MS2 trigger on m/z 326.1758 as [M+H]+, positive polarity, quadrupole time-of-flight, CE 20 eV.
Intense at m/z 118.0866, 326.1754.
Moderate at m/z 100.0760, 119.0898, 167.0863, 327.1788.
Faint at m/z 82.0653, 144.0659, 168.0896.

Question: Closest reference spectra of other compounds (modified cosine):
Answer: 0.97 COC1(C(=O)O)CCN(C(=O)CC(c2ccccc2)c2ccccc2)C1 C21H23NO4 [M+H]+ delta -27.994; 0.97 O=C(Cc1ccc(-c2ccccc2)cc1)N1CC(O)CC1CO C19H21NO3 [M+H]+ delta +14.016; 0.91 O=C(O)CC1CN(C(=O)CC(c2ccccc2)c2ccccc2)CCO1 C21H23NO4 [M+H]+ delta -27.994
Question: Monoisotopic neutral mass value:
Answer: 325.1678
Question: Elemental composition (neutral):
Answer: C20H23NO3
Question: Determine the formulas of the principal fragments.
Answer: 167.0863 C13H11+, 118.0866 C5H12NO2+, 100.0760 C5H10NO+
Question: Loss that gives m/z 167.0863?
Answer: C7H13NO3
Question: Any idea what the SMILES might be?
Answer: O=C(CC(c1ccccc1)c1ccccc1)N1CC(O)CC1CO
